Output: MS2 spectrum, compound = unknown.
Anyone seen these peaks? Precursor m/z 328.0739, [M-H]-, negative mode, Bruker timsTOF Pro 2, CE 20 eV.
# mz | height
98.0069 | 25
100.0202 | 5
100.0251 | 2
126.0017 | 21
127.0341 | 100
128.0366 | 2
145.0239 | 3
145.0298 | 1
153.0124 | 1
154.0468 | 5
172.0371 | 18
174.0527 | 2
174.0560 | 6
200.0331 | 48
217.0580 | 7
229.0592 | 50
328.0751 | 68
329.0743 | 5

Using [M-H]-, the arithmetic 328.0739 + 1.0073 gives 329.0812 Da for M.
Accurate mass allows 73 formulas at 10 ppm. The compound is C14H14F3N3OS (+0.6 ppm, 8 rings plus double bonds).
So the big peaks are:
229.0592 C10H8F3N2O-, loss of C4H5NS
200.0331 C9H5F3NO-, loss of C5H8N2S
127.0341 C5H7N2S-, loss of C9H6F3NO
126.0017 C5H4NOS-, loss of C9H9F3N2
98.0069 C4H4NS-, loss of C10H9F3N2O
Substructures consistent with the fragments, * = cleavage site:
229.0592 *CNC(=O)NCc1cccc(C(F)(F)F)c1
200.0331 *C(=O)NCc1cccc(C(F)(F)F)c1
127.0341 *NCc1scnc1C
98.0069 *c1scnc1C
Everything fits Cc1ncsc1CNC(=O)NCc1cccc(C(F)(F)F)c1, a C14H14F3N3OS molecule.
